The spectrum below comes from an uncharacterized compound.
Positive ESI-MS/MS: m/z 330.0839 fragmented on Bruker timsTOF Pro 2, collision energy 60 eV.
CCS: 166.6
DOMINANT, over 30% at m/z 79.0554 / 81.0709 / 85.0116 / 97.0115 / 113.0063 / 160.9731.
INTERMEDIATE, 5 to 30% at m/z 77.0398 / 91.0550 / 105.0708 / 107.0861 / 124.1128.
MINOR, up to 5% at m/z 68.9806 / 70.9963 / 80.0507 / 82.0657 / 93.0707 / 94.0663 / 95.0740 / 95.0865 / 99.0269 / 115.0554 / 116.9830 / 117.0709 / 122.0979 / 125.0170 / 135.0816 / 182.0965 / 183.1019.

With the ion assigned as [M+H]+, the free molecule has mass 330.0839 - 1.0073 = 329.0766.
Formula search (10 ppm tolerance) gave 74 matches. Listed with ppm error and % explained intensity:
C13H17FN3O2PS +0.9 ppm, 100%
C9H14F3N5O3S -1.0 ppm, 100%
C12H13F2N5O2S +2.5 ppm, 100%
C14H19NO4S2 +3.3 ppm, 99%
C12H16FN5OS2 -4.3 ppm, 100%
Rather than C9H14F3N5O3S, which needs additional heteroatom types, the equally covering C14H19NO4S2 is selected (+3.3 ppm, RDBE 6).
Annotated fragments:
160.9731 C5H5O2S2+, loss of C9H15NO2
124.1128 C8H14N+, loss of C6H6O4S2
107.0861 C8H11+, loss of C6H9NO4S2
97.0115 C5H5S+, loss of C9H15NO4S
91.0550 C7H7+, loss of C7H13NO4S2
85.0116 C4H5S+, loss of C10H15NO4S
81.0709 C6H9+, loss of C8H11NO4S2
79.0554 C6H7+, loss of C8H13NO4S2
77.0398 C6H5+, loss of C8H15NO4S2
Final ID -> c1(C)csc(S(=O)(=O)N2C(C(=O)O)CC3CCCCC32)c1 | C14H19NO4S2
